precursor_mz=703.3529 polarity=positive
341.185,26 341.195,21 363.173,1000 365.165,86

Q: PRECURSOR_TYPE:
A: [2M+Na]+
Q: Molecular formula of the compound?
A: C17H28N2O3S
Q: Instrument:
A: Bruker timsTOF Pro 2
Q: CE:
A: 40 eV
Q: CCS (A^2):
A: 255.8
